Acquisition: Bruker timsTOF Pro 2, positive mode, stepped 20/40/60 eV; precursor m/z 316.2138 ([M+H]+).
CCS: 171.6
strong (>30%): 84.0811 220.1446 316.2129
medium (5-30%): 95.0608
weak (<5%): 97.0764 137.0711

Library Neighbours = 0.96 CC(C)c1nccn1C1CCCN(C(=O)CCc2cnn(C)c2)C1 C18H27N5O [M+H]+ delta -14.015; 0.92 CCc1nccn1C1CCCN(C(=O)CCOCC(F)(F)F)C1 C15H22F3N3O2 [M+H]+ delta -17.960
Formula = C17H25N5O
Smiles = CCc1nccn1C1CCCN(C(=O)CCc2cnn(C)c2)C1
Name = 1-[3-(2-ethyl-1H-imidazol-1-yl)piperidin-1-yl]-3-(1-methyl-1H-pyrazol-4-yl)propan-1-one
